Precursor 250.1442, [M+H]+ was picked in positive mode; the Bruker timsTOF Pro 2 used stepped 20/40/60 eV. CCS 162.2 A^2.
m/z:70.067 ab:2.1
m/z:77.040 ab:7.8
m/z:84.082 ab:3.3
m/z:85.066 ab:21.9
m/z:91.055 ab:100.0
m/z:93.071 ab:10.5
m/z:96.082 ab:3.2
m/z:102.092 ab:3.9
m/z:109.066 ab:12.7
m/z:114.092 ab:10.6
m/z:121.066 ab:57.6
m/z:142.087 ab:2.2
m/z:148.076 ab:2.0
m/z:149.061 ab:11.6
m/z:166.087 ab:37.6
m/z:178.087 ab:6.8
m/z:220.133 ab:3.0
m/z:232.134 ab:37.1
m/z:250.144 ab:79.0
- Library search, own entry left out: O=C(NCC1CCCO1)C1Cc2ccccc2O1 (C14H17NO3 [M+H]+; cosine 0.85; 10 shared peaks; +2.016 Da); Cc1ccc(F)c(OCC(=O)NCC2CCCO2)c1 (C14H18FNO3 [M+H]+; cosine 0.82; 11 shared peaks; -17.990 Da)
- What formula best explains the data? C14H19NO3
- Peak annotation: 166.087 C9H12NO2+, 121.066 C8H9O+, 91.055 C7H7+
- Number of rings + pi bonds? 6
- Write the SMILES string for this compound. Cc1cccc(OCC(=O)NCC2CCCO2)c1
- State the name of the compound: 2-(3-methylphenoxy)-N-[(oxolan-2-yl)methyl]acetamide
